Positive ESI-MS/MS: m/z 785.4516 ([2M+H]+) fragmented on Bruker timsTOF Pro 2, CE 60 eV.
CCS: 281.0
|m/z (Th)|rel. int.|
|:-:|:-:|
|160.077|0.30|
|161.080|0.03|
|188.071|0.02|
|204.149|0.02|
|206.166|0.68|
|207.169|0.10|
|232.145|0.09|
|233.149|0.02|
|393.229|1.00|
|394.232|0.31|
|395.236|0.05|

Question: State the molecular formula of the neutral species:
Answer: C23H28N4O2
Question: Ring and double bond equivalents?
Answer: 12
Question: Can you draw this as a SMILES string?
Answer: COc1cccc2[nH]cc(CC(=O)Nc3cc(C)cc(N4CCN(C)CC4)c3)c12
